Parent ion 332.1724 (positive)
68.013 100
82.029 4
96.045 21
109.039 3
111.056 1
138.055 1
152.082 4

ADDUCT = [M+H]+
CANDIDATE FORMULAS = C16H21N5O3 (+2.1 ppm), C12H25F3N3O2P (+4.5 ppm), C13H25N5O3S (-8.1 ppm), C9H26N5O6P (+9.2 ppm); 35 CHNOPSFCl formulas within 10 ppm
FORMULA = C16H21N5O3
RDBE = 9
SMILES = CCc1noc(C)c1C(=O)N1CCN(c2nccc(OC)n2)CC1
INSTRUMENT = Bruker timsTOF Pro 2
COLLISION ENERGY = 60 eV
CCS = 178.5
